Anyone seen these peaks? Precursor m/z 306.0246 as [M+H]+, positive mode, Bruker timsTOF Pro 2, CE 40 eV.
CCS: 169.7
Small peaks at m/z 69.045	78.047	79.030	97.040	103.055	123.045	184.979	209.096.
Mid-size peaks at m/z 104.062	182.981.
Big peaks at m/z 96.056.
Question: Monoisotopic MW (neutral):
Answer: 305.0164
Question: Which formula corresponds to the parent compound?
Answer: C13H12BrN3O
Question: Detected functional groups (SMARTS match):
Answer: amide; benzene ring; aryl bromide
Question: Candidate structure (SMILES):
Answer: CC(C(=O)Nc1cnccn1)c1ccc(Br)cc1
